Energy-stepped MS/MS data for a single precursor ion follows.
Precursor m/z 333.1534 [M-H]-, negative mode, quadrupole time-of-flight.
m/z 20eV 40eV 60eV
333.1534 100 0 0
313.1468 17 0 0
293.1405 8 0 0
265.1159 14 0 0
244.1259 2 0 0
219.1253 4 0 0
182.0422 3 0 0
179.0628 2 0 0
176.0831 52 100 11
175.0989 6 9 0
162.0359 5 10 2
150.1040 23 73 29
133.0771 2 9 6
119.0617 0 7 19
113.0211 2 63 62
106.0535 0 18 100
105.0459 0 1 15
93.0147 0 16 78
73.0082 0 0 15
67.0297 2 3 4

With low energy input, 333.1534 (C17H19F2N4O-) is the prominent product ion; with high energy input, 106.0535 (C6H6N2-) is.
FORMULA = C17H20F2N4O
SMILES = c1n[nH]cc1C1CCCCN1C(=O)NC(C)c1cccc(F)c1F
